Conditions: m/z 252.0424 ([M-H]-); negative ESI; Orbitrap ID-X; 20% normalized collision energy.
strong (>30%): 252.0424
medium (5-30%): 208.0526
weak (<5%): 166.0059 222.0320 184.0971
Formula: C12H12ClNO3
Smiles: O=C(O)C1CC(=O)N(Cc2ccccc2Cl)C1
